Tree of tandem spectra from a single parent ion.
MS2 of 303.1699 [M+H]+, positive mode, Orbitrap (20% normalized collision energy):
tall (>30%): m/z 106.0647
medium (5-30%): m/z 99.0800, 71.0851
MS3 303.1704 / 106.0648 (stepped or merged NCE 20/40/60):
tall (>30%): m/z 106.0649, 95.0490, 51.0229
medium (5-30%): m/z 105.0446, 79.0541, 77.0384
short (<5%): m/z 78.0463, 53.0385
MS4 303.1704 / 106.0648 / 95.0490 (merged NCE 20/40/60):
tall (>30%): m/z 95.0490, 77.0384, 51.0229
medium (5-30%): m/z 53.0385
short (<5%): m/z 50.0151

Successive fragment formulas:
C17H23N2O3+, minus C10H15NO3 gives C7H8N+
Which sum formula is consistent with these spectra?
C17H22N2O3
Connectivity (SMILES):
CCCCCC(=O)N(CN1C(=O)CCC1=O)c1ccccc1
